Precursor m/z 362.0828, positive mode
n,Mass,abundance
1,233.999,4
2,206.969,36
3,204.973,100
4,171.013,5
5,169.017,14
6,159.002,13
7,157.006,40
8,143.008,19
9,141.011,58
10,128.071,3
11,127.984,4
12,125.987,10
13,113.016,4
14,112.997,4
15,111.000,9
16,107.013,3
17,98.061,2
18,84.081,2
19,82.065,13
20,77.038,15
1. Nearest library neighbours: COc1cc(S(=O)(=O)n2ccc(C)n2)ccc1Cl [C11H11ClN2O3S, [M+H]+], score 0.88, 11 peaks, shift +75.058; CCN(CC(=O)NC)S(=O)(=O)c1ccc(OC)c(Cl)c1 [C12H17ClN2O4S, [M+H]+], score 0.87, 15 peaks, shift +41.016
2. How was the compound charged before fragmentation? [M+H]+
3. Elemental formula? C15H20ClNO5S
4. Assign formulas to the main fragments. 204.973 C7H6ClO3S+, 141.011 C7H6ClO+, 77.038 C6H5+
5. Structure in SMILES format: CCOC(=O)C1CCN(S(=O)(=O)c2ccc(Cl)c(OC)c2)CC1
6. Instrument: Bruker timsTOF Pro 2
7. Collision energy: 40 eV
8. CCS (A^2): 178.3
